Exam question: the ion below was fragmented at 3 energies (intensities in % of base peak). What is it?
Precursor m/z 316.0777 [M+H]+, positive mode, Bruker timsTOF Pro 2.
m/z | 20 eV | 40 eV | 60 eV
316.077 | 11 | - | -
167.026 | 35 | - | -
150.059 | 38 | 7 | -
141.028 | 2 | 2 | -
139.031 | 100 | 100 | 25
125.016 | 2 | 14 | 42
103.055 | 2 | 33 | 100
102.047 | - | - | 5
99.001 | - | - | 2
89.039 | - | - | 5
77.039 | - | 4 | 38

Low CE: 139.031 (C8H8Cl+) most intense. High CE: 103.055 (C8H7+) most intense.
Q: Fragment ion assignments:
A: 167.026 C9H8ClO+; 150.059 C5H12NO2S+; 139.031 C8H8Cl+; 125.016 C7H6Cl+; 103.055 C8H7+; 77.039 C6H5+
Q: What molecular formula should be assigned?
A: C14H18ClNO3S
Q: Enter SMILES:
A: c1cccc(CCC(=O)NC2CCS(=O)(=O)C2C)c1Cl
Q: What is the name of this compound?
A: 3-(2-chlorophenyl)-N-[(2S,3S)-2-methyl-1,1-dioxo-1lambda6-thiolan-3-yl]propanamide
